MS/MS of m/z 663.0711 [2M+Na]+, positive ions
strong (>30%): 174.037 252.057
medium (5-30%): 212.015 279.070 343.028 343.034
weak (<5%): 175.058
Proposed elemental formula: C13H12N4O2S2. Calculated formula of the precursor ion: C26H24N8NaO4S4+. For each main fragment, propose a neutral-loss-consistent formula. 174.037 C10H8NS+. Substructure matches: sulfone; benzene ring; thiazole. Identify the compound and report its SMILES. n1ncn(C)c1S(=O)(=O)Cc1csc(-c2ccccc2)n1. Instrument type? Bruker timsTOF Pro 2. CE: 60 eV. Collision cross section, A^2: 232.5.
